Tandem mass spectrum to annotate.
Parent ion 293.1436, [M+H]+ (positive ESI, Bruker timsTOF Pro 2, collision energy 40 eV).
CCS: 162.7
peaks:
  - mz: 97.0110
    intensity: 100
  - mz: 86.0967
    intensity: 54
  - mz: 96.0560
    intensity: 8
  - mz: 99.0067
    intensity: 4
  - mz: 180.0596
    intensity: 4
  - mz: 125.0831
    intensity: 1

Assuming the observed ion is [M+H]+, M is 293.1436 - 1.0073 = 292.1363 Da.
Accurate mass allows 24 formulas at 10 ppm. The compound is C14H20N4OS (+1.9 ppm, 7 rings plus double bonds).
The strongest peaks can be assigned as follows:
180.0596 C8H10N3S+, loss of C6H11NO
97.0110 C5H5S+, loss of C9H16N4O
96.0560 C4H6N3+, loss of C10H15NOS
86.0967 C5H12N+, loss of C9H9N3OS
Substructure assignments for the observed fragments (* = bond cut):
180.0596 *Nc1ccnn1Cc1ccsc1
97.0110 *Cc1ccsc1
96.0560 *Cn1nccc1N*
86.0967 *CN(C)C(C)C
ID: CC(C)N(C)CC(=O)Nc1ccnn1Cc1ccsc1  FORMULA: C14H20N4OS
